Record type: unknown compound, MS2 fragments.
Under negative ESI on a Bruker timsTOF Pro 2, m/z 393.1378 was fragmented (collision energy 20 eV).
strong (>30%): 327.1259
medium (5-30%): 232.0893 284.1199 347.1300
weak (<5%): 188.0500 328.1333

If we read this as [M+HCOO]-, the neutral should be 393.1378 - 44.9982 = 348.1396 Da.
formula_candidates=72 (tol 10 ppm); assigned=C17H18F2N4O2; error=-0.5 ppm; rdbe=10
So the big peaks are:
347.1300 C17H17F2N4O2-, loss of formic acid from the adduct (CH2O2)
327.1259 C17H16FN4O2-, loss of CH3FO2
284.1199 C16H15FN3O-, loss of C2H4FNO3
232.0893 C12H11FN3O-, loss of C6H8FNO3
These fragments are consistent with (2S,4R)-1-[4-(3,5-dimethyl-1H-pyrazol-1-yl)-3-fluorobenzoyl]-4-fluoropyrrolidine-2-carboxamide, C17H18F2N4O2 (Cc1cc(C)n(-c2ccc(C(=O)N3CC(F)CC3C(N)=O)cc2F)n1).
